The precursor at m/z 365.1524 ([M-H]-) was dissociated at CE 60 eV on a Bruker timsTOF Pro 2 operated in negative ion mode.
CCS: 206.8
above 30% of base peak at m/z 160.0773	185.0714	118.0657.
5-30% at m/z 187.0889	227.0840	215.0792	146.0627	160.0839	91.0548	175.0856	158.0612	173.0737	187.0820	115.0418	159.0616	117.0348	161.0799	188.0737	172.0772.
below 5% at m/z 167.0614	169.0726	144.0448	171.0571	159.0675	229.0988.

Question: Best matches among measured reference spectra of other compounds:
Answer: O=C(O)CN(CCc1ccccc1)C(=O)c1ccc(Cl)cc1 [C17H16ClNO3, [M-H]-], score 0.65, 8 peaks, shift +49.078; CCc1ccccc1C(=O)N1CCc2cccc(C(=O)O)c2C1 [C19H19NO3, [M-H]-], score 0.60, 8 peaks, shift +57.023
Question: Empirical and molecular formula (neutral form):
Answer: C21H22N2O4
Question: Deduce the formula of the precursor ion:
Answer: C21H21N2O4-
Question: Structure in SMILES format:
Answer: CC(=O)N1CCc2cc(C(=O)N(CCc3ccccc3)CC(=O)O)ccc21
